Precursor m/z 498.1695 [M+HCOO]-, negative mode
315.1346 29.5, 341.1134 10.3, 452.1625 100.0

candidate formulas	C25H20FN7O (-0.1 ppm), C19H34Cl2N3O3P (-0.4 ppm), C25H28NO5P (+1.7 ppm), C20H30ClF2NO6 (-3.7 ppm), C24H25ClFN5O (-4.1 ppm); 108 CHNOPSFCl formulas within 5 ppm
formula	C25H20FN7O
precursor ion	C26H21FN7O3-
groups	aniline nitrogen; urea; benzene ring; pyrazole; pyrimidine; aryl fluoride
smiles	Cn1cc(-c2ccc3c(Nc4cccc(NC(=O)Nc5cccc(F)c5)c4)ncnc3c2)cn1
name	SP-96
instrument	Orbitrap ID-X
collision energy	20% (normalized)
